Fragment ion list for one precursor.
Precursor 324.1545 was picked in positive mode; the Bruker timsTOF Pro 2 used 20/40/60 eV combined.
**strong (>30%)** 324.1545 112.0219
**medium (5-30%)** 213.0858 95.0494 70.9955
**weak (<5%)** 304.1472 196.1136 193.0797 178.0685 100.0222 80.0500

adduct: [M+H]+
formula: C16H22FN3OS
smiles: Cc1nc(CN2CC(F)CC2CNC(=O)C2=CCCC2)cs1
